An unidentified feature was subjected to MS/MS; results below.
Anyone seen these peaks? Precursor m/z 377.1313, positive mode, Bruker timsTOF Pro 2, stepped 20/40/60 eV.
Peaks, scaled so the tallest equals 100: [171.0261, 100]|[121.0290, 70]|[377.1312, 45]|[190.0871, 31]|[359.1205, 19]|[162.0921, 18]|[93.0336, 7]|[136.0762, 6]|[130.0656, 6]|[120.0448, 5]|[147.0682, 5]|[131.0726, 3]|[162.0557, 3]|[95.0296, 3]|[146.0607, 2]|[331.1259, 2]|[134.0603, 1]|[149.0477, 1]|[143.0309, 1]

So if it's [M+H]+, the molecule itself is 377.1313 - 1.0073 = 376.1240 Da.
formula_candidates=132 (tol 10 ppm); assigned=C19H18F2N2O4; error=+1.5 ppm; rdbe=11
What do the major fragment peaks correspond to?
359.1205 C19H17F2N2O3+, loss of water (H2O)
171.0261 C8H5F2O2+, loss of C11H14N2O2
136.0762 C8H10NO+, loss of C11H9F2NO3
130.0656 C9H8N+, loss of C10H11F2NO4
121.0290 C7H5O2+, loss of C12H14F2N2O2
120.0448 C7H6NO+, loss of C12H13F2NO3
93.0336 C6H5O+, loss of C13H14F2N2O3
Structure: COc1ccccc1N1CCC(NC(=O)c2ccc(OC(F)F)cc2)C1=O (C19H18F2N2O4).
